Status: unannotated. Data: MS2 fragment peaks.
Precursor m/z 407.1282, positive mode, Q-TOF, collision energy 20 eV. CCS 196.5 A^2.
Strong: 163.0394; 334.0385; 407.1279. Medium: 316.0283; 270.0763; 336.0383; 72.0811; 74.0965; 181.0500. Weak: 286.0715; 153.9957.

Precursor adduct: [M+H]+. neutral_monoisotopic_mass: 406.1199. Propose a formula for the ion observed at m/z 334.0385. C15H12NO6S+. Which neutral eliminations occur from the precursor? C4H11N (diethylamine) to 334.0385. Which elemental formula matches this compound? C19H22N2O6S. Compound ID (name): N-[5-(diethylsulfamoyl)-2-hydroxyphenyl]-2,3-dihydro-1,4-benzodioxine-5-carboxamide. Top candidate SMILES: CCN(CC)S(=O)(=O)c1ccc(O)c(NC(=O)c2cccc3c2OCCO3)c1.
